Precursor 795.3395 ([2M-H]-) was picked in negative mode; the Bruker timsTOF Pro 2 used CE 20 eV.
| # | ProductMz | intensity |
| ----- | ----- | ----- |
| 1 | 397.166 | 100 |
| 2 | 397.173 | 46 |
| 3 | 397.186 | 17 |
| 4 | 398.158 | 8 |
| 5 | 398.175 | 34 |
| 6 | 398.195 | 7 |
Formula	C24H22N4O2
